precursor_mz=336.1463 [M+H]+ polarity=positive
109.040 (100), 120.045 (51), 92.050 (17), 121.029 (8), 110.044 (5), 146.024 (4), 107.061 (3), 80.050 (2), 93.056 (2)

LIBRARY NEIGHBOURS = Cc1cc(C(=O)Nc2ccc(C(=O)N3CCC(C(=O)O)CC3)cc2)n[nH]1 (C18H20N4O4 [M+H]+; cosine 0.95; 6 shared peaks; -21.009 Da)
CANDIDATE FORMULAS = C18H17N5O2 (+2.4 ppm), C14H25NO6S (-3.7 ppm), C10H24ClF2N5OS (+9.6 ppm); 49 CHNOPSFCl formulas within 10 ppm
FORMULA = C18H17N5O2
FRAGMENTS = 120.045 C7H6NO+, 109.040 C5H5N2O+, 92.050 C6H6N+
RDBE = 13
SMILES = O=C(Nc1ccc(C(=O)NCc2ccncc2)cc1)c1cc(C)n[nH]1
INSTRUMENT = Bruker timsTOF Pro 2
COLLISION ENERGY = 60 eV
CCS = 195.3
